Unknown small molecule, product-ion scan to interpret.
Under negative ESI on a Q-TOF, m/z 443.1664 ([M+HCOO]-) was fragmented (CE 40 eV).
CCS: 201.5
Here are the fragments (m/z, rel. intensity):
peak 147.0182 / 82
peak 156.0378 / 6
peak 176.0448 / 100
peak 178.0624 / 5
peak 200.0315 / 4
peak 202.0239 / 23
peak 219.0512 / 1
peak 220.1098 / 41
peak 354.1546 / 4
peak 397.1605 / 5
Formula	C17H21F3N6O2
Smiles	CC(C)n1cc(C2OCCC2NC(=O)NCc2cnc(C(F)(F)F)nc2)cn1
